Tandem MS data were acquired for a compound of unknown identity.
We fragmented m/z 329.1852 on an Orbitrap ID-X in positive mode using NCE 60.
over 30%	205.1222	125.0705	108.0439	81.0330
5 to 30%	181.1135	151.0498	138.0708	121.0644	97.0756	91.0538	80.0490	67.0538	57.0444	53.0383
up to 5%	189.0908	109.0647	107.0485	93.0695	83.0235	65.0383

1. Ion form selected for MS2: [M+H]+
2. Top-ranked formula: C19H24N2O3
3. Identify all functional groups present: amide, phenol, benzene ring, furan
4. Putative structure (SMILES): CC(=NNC(=O)c1cc(C(C)C)cc(C(C)C)c1O)c1ccco1
